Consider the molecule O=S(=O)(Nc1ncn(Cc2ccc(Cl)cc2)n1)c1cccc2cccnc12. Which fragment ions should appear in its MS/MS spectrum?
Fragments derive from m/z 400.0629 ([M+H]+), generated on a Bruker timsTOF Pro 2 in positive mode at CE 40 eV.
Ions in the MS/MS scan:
msms = {89.0384: 3, 125.0154: 100, 128.0496: 84, 192.0114: 23}
